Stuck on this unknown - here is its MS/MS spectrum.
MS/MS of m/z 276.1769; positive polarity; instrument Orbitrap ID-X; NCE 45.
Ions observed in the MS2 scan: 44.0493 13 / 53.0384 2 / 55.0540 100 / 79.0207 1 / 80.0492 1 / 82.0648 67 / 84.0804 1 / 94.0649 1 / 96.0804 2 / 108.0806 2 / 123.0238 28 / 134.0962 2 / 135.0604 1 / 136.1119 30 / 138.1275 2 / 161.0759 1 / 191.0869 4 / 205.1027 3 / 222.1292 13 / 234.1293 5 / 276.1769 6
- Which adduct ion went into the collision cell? [M+H]+
- Neutral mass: 275.1685
- PRECURSOR_FORMULA: C17H23FNO+
- Determine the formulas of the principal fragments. 136.1119 C9H14N+; 82.0648 C5H8N+; 55.0540 C4H7+
- Ion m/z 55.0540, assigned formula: C4H7+
- The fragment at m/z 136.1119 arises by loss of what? C8H9FO
- Which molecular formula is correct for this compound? C17H22FNO
- Total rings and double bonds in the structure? 7
- Class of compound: Organooxygen compounds / Carbonyl compounds
- Which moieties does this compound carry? ketone, tertiary amine, benzene ring, piperidine, aryl fluoride
- Which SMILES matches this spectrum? O=C(CC1CCN(CC2CC2)CC1)c1ccc(F)cc1
